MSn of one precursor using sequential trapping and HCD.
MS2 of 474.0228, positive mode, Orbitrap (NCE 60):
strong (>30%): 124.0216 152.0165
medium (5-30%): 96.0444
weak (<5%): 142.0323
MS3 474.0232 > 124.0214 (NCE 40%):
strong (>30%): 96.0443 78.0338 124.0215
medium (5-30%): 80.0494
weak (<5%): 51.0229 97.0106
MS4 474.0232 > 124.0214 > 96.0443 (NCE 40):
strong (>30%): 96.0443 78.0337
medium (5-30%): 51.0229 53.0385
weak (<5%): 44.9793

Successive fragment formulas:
C19H17BrN5O3S+ -(C13H11BrN4O3)-> C6H6NS+
{"adduct": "[M+H]+", "formula": "C19H16BrN5O3S", "smiles": "c1ccc(OC(=O)c2c(Br)cnn2C)cc1C=NNC(=O)CSc1ccccn1"}
